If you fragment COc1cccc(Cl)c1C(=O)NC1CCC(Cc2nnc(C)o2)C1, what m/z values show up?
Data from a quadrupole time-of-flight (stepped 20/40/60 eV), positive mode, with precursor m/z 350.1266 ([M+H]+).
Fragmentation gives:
(111.000, 4) C6H4Cl+|(125.987, 12)|(153.982, 10)|(165.103, 5)|(169.006, 100) C8H6ClO2+|(225.043, 2)|(350.127, 14) C17H21ClN3O3+
Ion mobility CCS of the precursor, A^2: 174.8
